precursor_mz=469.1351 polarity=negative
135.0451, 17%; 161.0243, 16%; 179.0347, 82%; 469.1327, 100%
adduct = [M-H]-
neutral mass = 470.1424
formula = C21H26O12
diagnostic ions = 179.0347 = caffeate
smiles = O=C(C=Cc1ccc(O)c(O)c1)OC1C(O)C=CC(OC2OC(CO)C(O)C(O)C2O)C1O
instrument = Orbitrap ID-X
collision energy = NCE 20
